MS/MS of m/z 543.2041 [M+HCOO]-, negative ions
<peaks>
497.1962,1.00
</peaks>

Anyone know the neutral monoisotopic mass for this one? 498.2056. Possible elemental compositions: C32H26N4O2 (+0.6 ppm), C21H40Cl2F3O3P (+3.0 ppm), C15H33F3N6O7S (-4.9 ppm); 155 CHNOPSFCl formulas within 5 ppm. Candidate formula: C32H26N4O2. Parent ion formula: C33H27N4O4-. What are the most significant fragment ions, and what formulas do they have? 497.1962 C32H25N4O2-. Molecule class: Benzene and substituted derivatives / Anilides. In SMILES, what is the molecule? Cc1nc2c([nH]1)CCN(C(=O)c1ccc(NC(=O)c3ccccc3-c3ccccc3)cc1)c1ccccc1-2. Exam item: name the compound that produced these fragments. Conivaptan. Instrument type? Orbitrap ID-X. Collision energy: NCE 20%.
